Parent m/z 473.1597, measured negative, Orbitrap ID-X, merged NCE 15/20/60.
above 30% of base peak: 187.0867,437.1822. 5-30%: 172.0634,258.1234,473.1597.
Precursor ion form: [M+Cl]-. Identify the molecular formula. C23H26N4O5. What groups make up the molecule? amide; methoxy; benzene ring. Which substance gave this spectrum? 3-(4-{[(3,5-DIMETHOXYPHENYL)CARBAMOYL]METHYL}-3-OXO-3,4-DIHYDROQUINOXALIN-2-YL)-N-ETHYLPROPANAMIDE. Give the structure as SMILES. CCNC(=O)CCc1nc2ccccc2n(CC(=O)Nc2cc(OC)cc(OC)c2)c1=O.
